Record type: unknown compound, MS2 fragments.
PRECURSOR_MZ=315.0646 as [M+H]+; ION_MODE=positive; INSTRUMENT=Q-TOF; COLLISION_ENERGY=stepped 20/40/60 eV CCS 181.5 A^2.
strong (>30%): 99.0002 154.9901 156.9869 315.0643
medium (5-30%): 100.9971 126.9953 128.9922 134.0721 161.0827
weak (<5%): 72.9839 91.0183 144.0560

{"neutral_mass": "314.0571", "precursor_ion": "C15H12ClN4O2+", "fragments": "161.0827 C8H9N4+; 154.9901 C7H4ClO2+; 144.0560 C8H6N3+; 126.9953 C6H4ClO+; 99.0002 C5H4Cl+", "formula": "C15H11ClN4O2", "rdbe": "12", "groups": "amide; phenol; benzene ring; aryl chloride", "name": "3-chloro-4-hydroxy-N-[3-(4H-1,2,4-triazol-3-yl)phenyl]benzamide", "smiles": "O=C(Nc1cccc(-c2nnc[nH]2)c1)c1ccc(O)c(Cl)c1"}
